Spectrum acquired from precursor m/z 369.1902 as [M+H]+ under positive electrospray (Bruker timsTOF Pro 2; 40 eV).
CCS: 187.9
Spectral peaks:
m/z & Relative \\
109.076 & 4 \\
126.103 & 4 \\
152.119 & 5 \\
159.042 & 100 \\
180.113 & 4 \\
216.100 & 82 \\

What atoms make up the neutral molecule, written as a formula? C18H23F3N4O
Notes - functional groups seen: amide; tertiary amine; benzene ring; pyrazole; trifluoromethyl
Which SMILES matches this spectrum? Cc1nn(C)c(C)c1NC(=O)C(C)N(C)Cc1ccc(C(F)(F)F)cc1
